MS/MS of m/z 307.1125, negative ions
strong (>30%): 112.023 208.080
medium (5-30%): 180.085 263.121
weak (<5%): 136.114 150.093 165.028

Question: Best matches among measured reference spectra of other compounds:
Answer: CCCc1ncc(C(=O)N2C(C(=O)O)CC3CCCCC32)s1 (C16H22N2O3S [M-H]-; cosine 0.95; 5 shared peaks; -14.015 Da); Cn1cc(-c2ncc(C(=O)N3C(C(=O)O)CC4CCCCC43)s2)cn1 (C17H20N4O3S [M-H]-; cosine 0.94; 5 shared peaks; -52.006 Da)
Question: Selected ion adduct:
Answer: [M-H]-
Question: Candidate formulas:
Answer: C15H20N2O3S (+1.0 ppm), C8H20N8OS2 (-1.2 ppm), C12H18F2N2O5 (+4.5 ppm), C16H21O4P (+6.6 ppm); 43 CHNOPSFCl formulas within 10 ppm
Question: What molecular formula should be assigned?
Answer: C15H20N2O3S
Question: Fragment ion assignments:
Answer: 263.121 C14H19N2OS-; 208.080 C11H14NOS-; 112.023 C5H6NS-
Question: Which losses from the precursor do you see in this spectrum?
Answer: CO2 (carbon dioxide) to 263.121
Question: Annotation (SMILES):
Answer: CCc1ncc(C(=O)N2C(C(=O)O)CC3CCCCC32)s1
Question: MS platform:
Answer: Bruker timsTOF Pro 2
Question: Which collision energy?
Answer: 40 eV
Question: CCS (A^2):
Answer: 176.4
